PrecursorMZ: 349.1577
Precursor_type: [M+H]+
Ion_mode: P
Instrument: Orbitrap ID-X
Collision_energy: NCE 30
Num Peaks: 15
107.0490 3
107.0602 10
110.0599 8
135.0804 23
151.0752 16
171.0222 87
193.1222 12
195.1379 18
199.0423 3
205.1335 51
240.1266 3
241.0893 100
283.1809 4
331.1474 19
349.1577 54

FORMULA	C18H24N2O3S
GROUPS	sulfonamide, benzene ring, pyridine
SMILES	CCCOc1ccc(S(=O)(=O)NCc2ccccn2)cc1C(C)C
